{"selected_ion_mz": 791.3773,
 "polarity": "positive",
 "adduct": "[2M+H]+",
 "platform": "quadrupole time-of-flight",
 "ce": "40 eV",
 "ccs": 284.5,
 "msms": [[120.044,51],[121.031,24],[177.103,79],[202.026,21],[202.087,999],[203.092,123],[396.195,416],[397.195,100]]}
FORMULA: C22H25N3O4
SMILES: CC1CC1C(=O)Nc1ccc(C(=O)NC2CCN(C(=O)c3ccco3)CC2)cc1
